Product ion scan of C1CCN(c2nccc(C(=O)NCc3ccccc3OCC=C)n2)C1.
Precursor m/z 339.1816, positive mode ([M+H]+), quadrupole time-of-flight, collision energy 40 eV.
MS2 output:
(91.055,19)(C7H7+)  (107.050,3)(C7H7O+)  (119.086,3)(C9H11+)  (120.056,20)(C6H6N3+)  (121.064,13)(C8H9O+)  (122.062,19)(C7H8NO+)  (132.065,6)  (133.077,4)(C8H9N2+)  (134.073,3)(C7H8N3+)  (147.081,4)(C10H11O+)  (148.088,22)(C8H10N3+)  (149.096,100)(C10H13O+)
